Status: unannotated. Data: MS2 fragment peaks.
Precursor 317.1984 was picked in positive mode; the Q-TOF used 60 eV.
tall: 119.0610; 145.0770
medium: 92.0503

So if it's [M+H]+, the molecule itself is 317.1984 - 1.0073 = 316.1911 Da.
Formula: C17H24N4O2, +3.8 ppm, RDBE 8 (one of 19 candidates at 10 ppm).
With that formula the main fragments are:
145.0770 C9H9N2+, loss of C8H16N2O2
119.0610 C7H7N2+, loss of C10H18N2O2
92.0503 C6H6N+, loss of C11H19N3O2
Possible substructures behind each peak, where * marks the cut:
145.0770 *Cc1cn2cc(C)ccc2n1
119.0610 *c1ccc2nc(*)cn2c1
Compound: Cc1ccc2nc(CNC(=O)N3CC(C)OC(C)(C)C3)cn2c1; Formula: C17H24N4O2
